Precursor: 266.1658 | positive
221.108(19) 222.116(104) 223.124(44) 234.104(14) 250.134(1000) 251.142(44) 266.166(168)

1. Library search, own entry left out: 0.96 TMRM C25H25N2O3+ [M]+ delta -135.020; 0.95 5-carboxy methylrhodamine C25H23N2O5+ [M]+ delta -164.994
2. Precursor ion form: [M+H]+
3. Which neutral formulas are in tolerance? C17H19N3 (+2.4 ppm), C7H17F2N9 (+3.9 ppm), C16H24ClN (-4.5 ppm); 5 CHNOPSFCl formulas within 5 ppm
4. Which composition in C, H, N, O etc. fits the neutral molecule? C17H19N3
5. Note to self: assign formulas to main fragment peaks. 251.142 C16H17N3+, 250.134 C16H16N3+, 222.116 C15H14N2+
6. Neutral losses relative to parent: CH3 (a methyl radical) to 251.142
7. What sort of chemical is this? Benzoquinolines
8. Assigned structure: CN(C)c1ccc2cc3ccc(N(C)C)cc3nc2c1
9. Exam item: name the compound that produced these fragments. Acridine orange
10. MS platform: Orbitrap ID-X
11. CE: NCE 60%
